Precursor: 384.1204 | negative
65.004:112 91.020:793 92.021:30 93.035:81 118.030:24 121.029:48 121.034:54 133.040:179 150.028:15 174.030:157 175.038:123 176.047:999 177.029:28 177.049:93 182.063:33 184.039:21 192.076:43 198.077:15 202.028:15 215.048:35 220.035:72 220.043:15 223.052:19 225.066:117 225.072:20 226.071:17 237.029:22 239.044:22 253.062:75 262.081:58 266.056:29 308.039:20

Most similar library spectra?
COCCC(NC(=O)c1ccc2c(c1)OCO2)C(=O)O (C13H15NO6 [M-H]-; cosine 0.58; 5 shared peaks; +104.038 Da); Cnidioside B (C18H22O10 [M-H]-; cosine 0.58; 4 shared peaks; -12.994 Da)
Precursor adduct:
[M-H]-
Candidate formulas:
C19H19N3O6 (+0.8 ppm), C10H22ClFN9O2P (-7.8 ppm), C14H25ClFN3O4S (+10.0 ppm); 121 CHNOPSFCl formulas within 10 ppm
Anyone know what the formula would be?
C19H19N3O6
Fragment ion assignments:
253.062 C14H9N2O3-, 220.035 C9H6N3O4-, 176.047 C8H6N3O2-, 174.030 C8H4N3O2-, 121.029 C7H5O2-, 93.035 C6H5O-, 91.020 C6H3O-, 65.004 C4HO-
Please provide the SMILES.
c1(C2C(C(=O)OC(C)C)=C(C)Nc3[nH]c(=O)[nH]c(=O)c32)ccc2c(c1)OCO2
Which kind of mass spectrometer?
Bruker timsTOF Pro 2
Which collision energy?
60 eV
CCS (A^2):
189.4
